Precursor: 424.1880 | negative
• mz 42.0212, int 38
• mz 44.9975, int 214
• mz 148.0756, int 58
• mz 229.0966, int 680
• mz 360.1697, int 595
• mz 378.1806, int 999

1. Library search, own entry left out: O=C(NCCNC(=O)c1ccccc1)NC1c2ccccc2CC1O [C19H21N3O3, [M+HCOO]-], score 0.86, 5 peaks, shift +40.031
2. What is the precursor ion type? [M+HCOO]-
3. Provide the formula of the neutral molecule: C22H25N3O3
4. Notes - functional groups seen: amide, alcohol, urea, benzene ring
5. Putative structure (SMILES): O=C(NCc1cccc(NC(=O)C2CCC2)c1)NC1c2ccccc2CC1O
6. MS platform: Orbitrap ID-X
7. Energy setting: NCE 20
